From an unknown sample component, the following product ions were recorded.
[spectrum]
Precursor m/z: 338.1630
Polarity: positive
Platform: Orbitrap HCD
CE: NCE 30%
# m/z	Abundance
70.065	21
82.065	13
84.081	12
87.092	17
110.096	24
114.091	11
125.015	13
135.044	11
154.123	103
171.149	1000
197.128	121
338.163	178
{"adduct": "[M+H]+", "formula": "C17H24ClN3O2", "groups": "tertiary amine; urea; benzene ring; pyrrolidine; aryl chloride", "smiles": "N1(C2CCOCC2)CCC(NC(=O)NCc2ccc(Cl)cc2)C1"}
